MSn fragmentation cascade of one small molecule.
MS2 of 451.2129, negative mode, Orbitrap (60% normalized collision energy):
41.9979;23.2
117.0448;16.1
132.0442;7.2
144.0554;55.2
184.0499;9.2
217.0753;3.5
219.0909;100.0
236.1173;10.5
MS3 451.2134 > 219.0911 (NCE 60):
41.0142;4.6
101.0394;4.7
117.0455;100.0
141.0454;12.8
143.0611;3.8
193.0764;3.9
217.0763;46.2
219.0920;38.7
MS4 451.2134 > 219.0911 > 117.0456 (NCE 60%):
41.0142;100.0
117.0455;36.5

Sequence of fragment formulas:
C28H27N4O2- -(C13H16N2O2)-> C15H11N2- -(C8H6)-> C7H5N2-
Question: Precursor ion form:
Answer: [M-H]-
Question: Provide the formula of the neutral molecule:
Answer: C28H28N4O2
Question: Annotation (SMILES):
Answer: CC(C)C(C(=O)NC(Cc1ccccc1)c1nc2ccccc2[nH]1)N1Cc2ccccc2C1=O
